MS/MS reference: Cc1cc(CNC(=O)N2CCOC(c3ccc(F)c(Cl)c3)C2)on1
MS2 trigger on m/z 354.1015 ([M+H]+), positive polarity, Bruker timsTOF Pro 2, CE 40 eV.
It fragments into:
mass_to_charge: 143.006, int: 43, id: C7H5ClF+; mass_to_charge: 148.056, int: 55, id: C9H7FN+
mass_to_charge: 157.022, int: 45, id: C8H7ClF+; mass_to_charge: 163.080, int: 43, id: C10H10FN+
mass_to_charge: 171.026, int: 59; mass_to_charge: 172.032, int: 50, id: C8H8ClFN+
mass_to_charge: 198.048, int: 67, id: C10H10ClFN+; mass_to_charge: 216.059, int: 100, id: C10H12ClFNO+
